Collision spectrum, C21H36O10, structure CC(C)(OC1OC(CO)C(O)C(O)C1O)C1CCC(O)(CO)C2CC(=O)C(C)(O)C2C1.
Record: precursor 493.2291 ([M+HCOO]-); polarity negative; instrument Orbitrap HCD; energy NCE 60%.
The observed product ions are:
<peaks>
59.013|1.00 [C2H3O2-]
44.998|0.58 [CHO2-]
71.013|0.41 [C3H3O2-]
89.024|0.34 [C3H5O3-]
101.024|0.17 [C4H5O3-]
113.024|0.13 [C5H5O3-]
85.029|0.12 [C4H5O2-]
173.097|0.10 [C12H13O-]
73.029|0.08 [C3H5O2-]
119.035|0.07 [C4H7O4-]
249.148|0.05 [C15H21O3-]
95.013|0.03 [C5H3O2-]
</peaks>
